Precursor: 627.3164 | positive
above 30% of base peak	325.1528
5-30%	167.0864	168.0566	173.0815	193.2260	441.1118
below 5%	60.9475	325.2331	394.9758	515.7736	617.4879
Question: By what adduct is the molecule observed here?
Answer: [2M+Na]+
Question: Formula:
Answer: C17H22N2O3
Question: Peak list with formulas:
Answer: 325.1528 C17H22N2NaO3+
Question: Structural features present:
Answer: ester, amide, methoxy, tertiary amine, benzene ring, pyrrolidine
Question: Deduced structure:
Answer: COC(=O)c1ccc(C(=O)NCC2CCN(C3CC3)C2)cc1
Question: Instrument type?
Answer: Bruker timsTOF Pro 2
Question: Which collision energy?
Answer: 60 eV
Question: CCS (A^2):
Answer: 261.0
